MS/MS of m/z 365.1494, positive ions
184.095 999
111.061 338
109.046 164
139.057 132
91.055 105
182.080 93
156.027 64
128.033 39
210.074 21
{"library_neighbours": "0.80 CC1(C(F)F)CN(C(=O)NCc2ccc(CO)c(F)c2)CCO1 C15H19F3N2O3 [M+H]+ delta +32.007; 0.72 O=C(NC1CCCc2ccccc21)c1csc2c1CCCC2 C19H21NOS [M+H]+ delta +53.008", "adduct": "[M+H]+", "formula": "C16H20F4N2O3", "smiles": "CC1(C)CN(C(=O)NCc2ccc(CO)c(F)c2)CC(C(F)(F)F)O1", "instrument": "Bruker timsTOF Pro 2", "collision_energy": "40 eV", "ccs": "184.4"}
